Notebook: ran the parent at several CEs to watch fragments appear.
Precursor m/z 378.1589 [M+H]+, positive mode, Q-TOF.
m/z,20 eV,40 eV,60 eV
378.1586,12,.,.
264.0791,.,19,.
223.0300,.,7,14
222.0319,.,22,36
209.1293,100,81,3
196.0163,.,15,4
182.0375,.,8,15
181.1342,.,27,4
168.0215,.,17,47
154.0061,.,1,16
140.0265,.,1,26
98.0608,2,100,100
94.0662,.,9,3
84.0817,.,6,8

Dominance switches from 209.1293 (C11H17N2O2+) to 98.0608 (C5H8NO+) across the collision energy range.
Fragments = 264.0791 C14H15ClNO2+; 222.0319 C11H9ClNO2+; 209.1293 C11H17N2O2+; 196.0163 C9H7ClNO2+; 182.0375 C9H9ClNO+; 181.1342 C10H17N2O+; 168.0215 C8H7ClNO+; 154.0061 C7H5ClNO+
Formula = C19H24ClN3O3
Smiles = O=C(N1CCCC1)N1CCCC(C(=O)N2CCOc3ccc(Cl)cc32)C1
